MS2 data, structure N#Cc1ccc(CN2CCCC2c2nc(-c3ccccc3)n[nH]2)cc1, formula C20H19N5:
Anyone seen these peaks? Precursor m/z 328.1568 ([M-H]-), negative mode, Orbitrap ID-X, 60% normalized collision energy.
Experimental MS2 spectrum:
102.034 = 7 C7H4N-
116.050 = 9 C8H6N-
157.064 = 55 C9H7N3-
158.072 = 100 C9H8N3-
170.072 = 7 C10H8N3-
184.087 = 3 C11H10N3-
211.098 = 3 C12H11N4-
